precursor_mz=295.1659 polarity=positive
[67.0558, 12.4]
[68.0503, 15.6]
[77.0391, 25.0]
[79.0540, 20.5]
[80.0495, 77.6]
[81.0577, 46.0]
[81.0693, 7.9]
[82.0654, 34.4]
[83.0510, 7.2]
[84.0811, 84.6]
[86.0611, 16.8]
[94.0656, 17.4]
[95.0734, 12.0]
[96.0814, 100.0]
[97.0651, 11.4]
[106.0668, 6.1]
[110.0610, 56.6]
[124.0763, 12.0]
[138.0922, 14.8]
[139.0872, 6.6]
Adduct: [M+H]+
Candidate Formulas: C12H23FN2O5 (-1.6 ppm), C15H22N2O4 (+2.3 ppm), C14H27ClO4 (-4.0 ppm), C13H19FN6O (-6.2 ppm); 21 CHNOPSFCl formulas within 10 ppm
Formula: C15H22N2O4
Fragments: 110.0610 C6H8NO+, 96.0814 C6H10N+, 84.0811 C5H10N+, 82.0654 C5H8N+, 81.0577 C5H7N+, 80.0495 C5H6N+, 79.0540 C6H7+, 77.0391 C6H5+
Groups: carboxylic acid, amide
Smiles: N(C(=O)C(C)Cc1c(C)noc1C)C(C)(C(=O)O)C1CC1
Instrument: Bruker timsTOF Pro 2
Collision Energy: 60 eV
Ccs: 166.6
